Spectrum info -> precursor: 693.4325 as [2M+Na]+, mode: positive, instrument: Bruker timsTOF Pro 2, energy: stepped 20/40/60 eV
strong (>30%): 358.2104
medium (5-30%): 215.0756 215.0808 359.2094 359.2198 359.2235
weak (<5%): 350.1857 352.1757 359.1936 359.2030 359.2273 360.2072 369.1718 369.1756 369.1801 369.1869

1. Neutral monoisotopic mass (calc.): 335.2209
2. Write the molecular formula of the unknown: C18H29N3O3
3. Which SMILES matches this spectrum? c1(C)nc(C(C)(C)C)[nH]c(=O)c1C(=O)N1CCCC(COCC)C1
4. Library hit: 2-tert-butyl-5-[3-(ethoxymethyl)piperidine-1-carbonyl]-6-methyl-3,4-dihydropyrimidin-4-one
